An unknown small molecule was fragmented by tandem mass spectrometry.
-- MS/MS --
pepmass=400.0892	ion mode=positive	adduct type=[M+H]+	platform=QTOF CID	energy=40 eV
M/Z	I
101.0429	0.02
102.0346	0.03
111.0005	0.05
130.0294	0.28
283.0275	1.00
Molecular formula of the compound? C20H18ClN3O2S
So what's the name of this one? 2-[3-(3-chlorophenyl)-1,2,4-oxadiazol-5-yl]-N-(thian-4-yl)benzamide
Enter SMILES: Clc1cccc(-c2noc(-c3ccccc3C(=O)NC3CCSCC3)n2)c1
